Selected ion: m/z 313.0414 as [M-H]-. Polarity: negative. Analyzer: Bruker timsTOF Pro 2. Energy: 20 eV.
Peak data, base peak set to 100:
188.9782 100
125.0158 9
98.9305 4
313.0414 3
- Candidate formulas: C13H15ClN2O3S (-1.6 ppm), C8H9F3N4O6 (+4.0 ppm), C17H6F4N2 (+6.3 ppm); 82 CHNOPSFCl formulas within 10 ppm
- Empirical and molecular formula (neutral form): C13H15ClN2O3S
- Rings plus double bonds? 7
- Structure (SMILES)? CCc1onc(C)c1NS(=O)(=O)c1cc(C)ccc1Cl
- Name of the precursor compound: 2-chloro-N-(5-ethyl-3-methyl-1,2-oxazol-4-yl)-5-methylbenzene-1-sulfonamide
